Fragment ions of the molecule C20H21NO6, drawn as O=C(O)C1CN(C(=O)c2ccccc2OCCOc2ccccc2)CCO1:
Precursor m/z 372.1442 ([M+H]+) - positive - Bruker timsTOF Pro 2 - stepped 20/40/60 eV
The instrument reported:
241.0866 (1000)
95.0496 (560)
91.0546 (395)
119.0496 (371)
77.0388 (316)
372.1452 (189)
123.0446 (124)
121.0288 (123)
147.0445 (106)
121.0653 (102)
93.0704 (70)
103.0546 (58)
158.0819 (42)
107.0498 (37)
Collision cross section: 184.5
